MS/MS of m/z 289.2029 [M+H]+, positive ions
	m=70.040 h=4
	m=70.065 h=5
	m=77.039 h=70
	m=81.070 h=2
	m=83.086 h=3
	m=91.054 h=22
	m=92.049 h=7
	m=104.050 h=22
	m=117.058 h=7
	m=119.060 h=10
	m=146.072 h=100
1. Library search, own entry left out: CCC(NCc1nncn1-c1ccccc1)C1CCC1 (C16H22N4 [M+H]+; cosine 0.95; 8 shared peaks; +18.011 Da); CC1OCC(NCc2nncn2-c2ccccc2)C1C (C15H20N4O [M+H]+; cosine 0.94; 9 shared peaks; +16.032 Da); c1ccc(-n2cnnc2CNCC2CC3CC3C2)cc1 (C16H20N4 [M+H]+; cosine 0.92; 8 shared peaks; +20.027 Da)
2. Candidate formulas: C16H24N4O (+2.1 ppm), C14H29N2O2P (-3.6 ppm), C16H32S2 (+3.7 ppm), C15H29ClN2O (-4.2 ppm), C9H21FN10 (+7.5 ppm); 9 CHNOPSFCl formulas within 10 ppm
3. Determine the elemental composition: C16H24N4O
4. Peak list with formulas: 146.072 C8H8N3+; 77.039 C6H5+; 70.065 C4H8N+; 70.040 C2H4N3+
5. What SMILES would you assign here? COC(CNCc1nncn1-c1ccccc1)CC(C)C
6. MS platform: Bruker timsTOF Pro 2
7. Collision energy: 60 eV
8. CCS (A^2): 172.5
